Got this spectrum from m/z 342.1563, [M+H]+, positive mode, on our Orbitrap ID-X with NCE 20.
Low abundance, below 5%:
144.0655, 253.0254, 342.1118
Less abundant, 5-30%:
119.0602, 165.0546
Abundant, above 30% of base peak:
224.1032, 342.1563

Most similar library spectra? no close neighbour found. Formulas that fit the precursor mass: C9H21ClFN9O2 (-0.2 ppm), C16H27Cl2F2N (+0.5 ppm), C17H19N5O3 (+0.7 ppm), C15H21F2N5S (+1.3 ppm); 22 CHNOPSFCl formulas within 5 ppm. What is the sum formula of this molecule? C17H19N5O3. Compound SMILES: O(C)C(=O)C(C)(Cn1cnc2ccccc21)NC(=O)Cn1cccn1.
